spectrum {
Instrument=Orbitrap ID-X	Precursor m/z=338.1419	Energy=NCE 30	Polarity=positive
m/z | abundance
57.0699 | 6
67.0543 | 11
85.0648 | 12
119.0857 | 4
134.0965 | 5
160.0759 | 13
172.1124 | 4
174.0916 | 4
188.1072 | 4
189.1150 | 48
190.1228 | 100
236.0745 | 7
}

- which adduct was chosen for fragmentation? [M+H]+
- Neutral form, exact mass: 337.1348
- What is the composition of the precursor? C17H24NO4S+
- Ion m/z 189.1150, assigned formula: C12H15NO+
- Fragment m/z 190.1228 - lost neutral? C5H8O3S
- Diagnostic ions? 57.0699 = butyl cation
- Which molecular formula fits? C17H23NO4S
- What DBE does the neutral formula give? 7
- What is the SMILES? CC(C(=O)N1CCc2ccccc2C1)S(=O)(=O)C1CCOCC1
